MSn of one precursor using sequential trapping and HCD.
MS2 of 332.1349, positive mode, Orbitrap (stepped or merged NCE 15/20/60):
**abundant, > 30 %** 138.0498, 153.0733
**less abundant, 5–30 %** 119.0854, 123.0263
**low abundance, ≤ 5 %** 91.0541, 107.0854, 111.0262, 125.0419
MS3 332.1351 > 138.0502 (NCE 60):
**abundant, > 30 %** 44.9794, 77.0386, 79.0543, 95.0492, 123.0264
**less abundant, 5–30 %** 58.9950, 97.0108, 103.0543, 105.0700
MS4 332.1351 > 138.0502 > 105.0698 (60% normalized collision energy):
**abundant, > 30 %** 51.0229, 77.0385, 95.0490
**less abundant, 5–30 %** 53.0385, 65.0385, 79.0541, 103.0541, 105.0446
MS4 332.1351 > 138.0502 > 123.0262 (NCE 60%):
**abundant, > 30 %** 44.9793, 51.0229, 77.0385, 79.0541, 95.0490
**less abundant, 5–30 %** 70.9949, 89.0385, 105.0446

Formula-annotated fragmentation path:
C15H26NO3S2+ -(C7H16NO3S)-> C8H10S+ -(HS)-> C8H9+
C15H26NO3S2+ -(C7H16NO3S)-> C8H10S+ -(CH3)-> C7H7S+
Question: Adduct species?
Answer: [M+H]+
Question: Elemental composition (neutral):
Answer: C15H25NO3S2
Question: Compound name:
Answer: 4-({[(5-tert-butylthiophen-2-yl)methyl]amino}methyl)-4-hydroxy-1lambda6-thiane-1,1-dione
Question: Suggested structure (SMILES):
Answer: CC(C)(C)c1ccc(CNCC2(O)CCS(=O)(=O)CC2)s1
